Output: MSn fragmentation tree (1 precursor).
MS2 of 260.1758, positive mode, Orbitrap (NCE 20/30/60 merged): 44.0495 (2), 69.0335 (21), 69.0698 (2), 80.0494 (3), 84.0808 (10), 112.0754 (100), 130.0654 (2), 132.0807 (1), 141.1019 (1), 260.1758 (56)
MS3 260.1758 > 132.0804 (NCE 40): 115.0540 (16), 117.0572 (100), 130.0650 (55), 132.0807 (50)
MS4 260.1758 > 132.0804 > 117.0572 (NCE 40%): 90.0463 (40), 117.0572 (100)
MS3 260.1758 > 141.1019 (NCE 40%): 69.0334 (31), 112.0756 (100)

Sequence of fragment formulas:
C15H22N3O+ -(C6H12N2O)-> C9H10N+ -(CH3)-> C8H7N+
C15H22N3O+ -(C8H9N)-> C7H13N2O+
ADDUCT: [M+H]+
FORMULA: C15H21N3O
SMILES: O=C1CCCN1CCN1CCCC1c1cccnc1
